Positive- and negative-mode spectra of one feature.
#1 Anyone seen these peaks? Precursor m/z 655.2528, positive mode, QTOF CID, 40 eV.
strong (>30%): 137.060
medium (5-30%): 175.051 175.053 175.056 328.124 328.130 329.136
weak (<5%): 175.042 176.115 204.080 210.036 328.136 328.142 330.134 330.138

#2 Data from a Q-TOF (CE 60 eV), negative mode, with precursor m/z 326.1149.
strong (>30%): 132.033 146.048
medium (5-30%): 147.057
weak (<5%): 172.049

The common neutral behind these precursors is 327.1228 from 655.2528 as [2M+H]+, 327.1222 from 326.1149 as [M-H]-.
Which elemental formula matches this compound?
C17H17N3O4
Main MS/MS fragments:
from the [M-H]- precursor, 147.057 C8H7N2O-, 146.048 C8H6N2O-, 132.033 C7H4N2O-
Structure, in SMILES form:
COc1ccc(CNC(=O)c2ccc3c(c2)[nH]c(=O)n3C)cc1O
Compound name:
N-[(3-hydroxy-4-methoxyphenyl)methyl]-1-methyl-2-oxo-2,3-dihydro-1H-1,3-benzodiazole-5-carboxamide
